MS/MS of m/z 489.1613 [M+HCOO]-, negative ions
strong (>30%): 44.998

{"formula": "C20H19F3N8O", "smiles": "Cn1nc(C(=O)N2CCCN(c3ccc4nnc(C(F)(F)F)n4n3)CC2)c2ccccc21", "instrument": "Orbitrap ID-X", "collision_energy": "stepped or merged NCE 15/20/60"}
